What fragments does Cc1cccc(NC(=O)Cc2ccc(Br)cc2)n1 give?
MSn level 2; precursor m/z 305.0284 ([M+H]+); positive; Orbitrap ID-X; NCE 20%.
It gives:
small peaks | 110.0596, 168.9648 [C7H6Br+]
mid-size peaks | 109.0756 [C6H9N2+], 287.0178 [C14H12BrN2+]
big peaks | 305.0282 [C14H14BrN2O+]
